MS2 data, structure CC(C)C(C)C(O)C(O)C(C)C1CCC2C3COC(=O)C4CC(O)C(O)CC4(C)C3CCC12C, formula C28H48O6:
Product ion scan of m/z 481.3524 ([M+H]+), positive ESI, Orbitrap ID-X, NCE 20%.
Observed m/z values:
large (>30%) at m/z 71.0853; 95.0853; 113.0955; 315.2317.
